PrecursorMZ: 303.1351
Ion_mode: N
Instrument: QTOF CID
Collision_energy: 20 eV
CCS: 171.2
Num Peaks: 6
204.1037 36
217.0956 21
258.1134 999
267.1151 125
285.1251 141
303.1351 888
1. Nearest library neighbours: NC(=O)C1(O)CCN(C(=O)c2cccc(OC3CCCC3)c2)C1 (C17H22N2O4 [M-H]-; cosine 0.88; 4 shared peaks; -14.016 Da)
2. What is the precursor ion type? [M-H]-
3. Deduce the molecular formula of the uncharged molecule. C16H20N2O4
4. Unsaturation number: 8
5. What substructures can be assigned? amide, alcohol, methoxy, benzene ring, pyrrolidine
6. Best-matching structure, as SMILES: COc1cccc(C2(C(=O)N3CCC(O)(C(N)=O)C3)CC2)c1
